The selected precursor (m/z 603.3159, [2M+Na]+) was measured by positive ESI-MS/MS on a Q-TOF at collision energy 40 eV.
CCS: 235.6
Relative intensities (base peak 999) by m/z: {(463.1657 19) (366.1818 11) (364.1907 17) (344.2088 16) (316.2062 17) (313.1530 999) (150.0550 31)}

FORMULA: C16H22N2O3
FRAGMENTS: 313.1530 C16H22N2NaO3+, 150.0550 C8H8NO2+
RDBE: 7
SMILES: Cc1cccn(CC(=O)N2CCC3(CCCOC3)C2)c1=O
NAME: 3-methyl-1-(2-{7-oxa-2-azaspiro[4.5]decan-2-yl}-2-oxoethyl)-1,2-dihydropyridin-2-one
